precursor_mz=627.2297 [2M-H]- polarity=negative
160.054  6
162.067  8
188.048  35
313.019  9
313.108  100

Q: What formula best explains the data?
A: C16H15FN4O2
Q: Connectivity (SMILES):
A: Cc1cc(F)ccc1NC(=O)Cc1c(C)[nH]c2ccnn2c1=O
Q: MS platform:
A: Bruker timsTOF Pro 2
Q: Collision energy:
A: 20/40/60 eV combined
Q: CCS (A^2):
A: 252.9
